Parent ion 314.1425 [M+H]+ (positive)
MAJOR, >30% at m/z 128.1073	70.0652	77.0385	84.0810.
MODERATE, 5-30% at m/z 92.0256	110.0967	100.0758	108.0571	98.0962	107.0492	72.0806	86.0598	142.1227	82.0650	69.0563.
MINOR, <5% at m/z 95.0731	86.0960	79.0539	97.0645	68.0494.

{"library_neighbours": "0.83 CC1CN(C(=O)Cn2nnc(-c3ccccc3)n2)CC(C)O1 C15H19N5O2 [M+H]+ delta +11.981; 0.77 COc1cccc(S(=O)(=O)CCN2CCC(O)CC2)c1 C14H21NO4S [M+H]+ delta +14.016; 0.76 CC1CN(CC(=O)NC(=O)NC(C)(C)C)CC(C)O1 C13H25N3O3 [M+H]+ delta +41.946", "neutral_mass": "313.1348", "candidate_formulas": "C15H23NO4S (+1.4 ppm), C12H24FNO5S (-2.2 ppm), C16H19N5S (-2.9 ppm), C16H24FNS2 (+5.8 ppm); 33 CHNOPSFCl formulas within 10 ppm", "formula": "C15H23NO4S", "precursor_ion": "C15H24NO4S+", "fragments": "128.1073 C7H14NO+, 92.0256 C6H4O+, 84.0810 C5H10N+, 77.0385 C6H5+, 70.0652 C4H8N+", "diagnostic_ions": "100.0758 = methylene-morpholinium; 77.0385 = phenyl", "rdbe": "5", "name": "4-[2-(3-methoxybenzenesulfonyl)ethyl]-2,5-dimethylmorpholine", "smiles": "COc1cccc(S(=O)(=O)CCN2CC(C)OCC2C)c1", "instrument": "Bruker timsTOF Pro 2", "collision_energy": "60 eV", "ccs": "170.5"}
